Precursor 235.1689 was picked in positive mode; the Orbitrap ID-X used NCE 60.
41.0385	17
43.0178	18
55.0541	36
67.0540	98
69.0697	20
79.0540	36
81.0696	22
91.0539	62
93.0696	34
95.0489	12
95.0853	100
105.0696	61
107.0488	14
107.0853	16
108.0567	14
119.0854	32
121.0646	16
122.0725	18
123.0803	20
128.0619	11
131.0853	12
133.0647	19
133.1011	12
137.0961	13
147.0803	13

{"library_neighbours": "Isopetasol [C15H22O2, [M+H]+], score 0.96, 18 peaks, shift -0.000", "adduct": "[M+H]+", "neutral_mass": "234.1620", "candidate_formulas": "C15H22O2 (-1.5 ppm), C10H23ClN4 (+2.1 ppm), C8H22N6S (-4.5 ppm)", "formula": "C15H22O2", "diagnostic_ions": "69.0697 = prenyl cation", "smiles": "CC1CCC2C(C(=O)O)=CC3CC(C)(C)CC132"}
